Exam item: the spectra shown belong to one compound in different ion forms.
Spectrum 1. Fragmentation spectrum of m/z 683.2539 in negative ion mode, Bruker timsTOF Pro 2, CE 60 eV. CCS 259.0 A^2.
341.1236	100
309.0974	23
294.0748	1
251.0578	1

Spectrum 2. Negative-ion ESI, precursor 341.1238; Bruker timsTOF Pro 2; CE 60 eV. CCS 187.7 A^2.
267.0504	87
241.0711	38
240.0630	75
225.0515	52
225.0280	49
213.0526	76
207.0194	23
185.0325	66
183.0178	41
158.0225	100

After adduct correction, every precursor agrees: 342.1306 from 683.2539 as [2M-H]-; 342.1311 from 341.1238 as [M-H]-.
{"formula": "C15H17F3N4O2", "fragments": "from the [2M-H]- precursor, 341.1236 C15H16F3N4O2-, 309.0974 C14H12F3N4O-", "smiles": "COC(C)(C)C(=O)Nc1cc(-c2n[nH]c(C)n2)cc(C(F)(F)F)c1"}
